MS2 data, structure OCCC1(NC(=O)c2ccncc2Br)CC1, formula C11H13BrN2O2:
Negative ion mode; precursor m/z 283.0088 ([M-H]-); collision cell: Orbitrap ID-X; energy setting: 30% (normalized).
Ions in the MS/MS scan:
mz,intensity
78.9189,999
155.9457,91
252.9986,52
41.9984,47
81.0347,24
